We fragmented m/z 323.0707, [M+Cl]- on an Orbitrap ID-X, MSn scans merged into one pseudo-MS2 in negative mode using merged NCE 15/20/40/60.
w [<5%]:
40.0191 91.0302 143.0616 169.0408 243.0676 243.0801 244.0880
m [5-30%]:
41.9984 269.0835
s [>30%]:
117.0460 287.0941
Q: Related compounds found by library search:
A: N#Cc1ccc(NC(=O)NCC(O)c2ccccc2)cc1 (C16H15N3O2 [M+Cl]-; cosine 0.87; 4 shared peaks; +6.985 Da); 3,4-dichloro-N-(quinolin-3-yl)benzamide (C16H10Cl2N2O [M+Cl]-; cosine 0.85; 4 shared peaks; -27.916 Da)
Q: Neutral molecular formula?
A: C17H12N4O
Q: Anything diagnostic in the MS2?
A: 41.9984 = cyanate
Q: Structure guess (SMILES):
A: O=C(Nc1cnc2ccccc2c1)c1ccc2nccn2c1
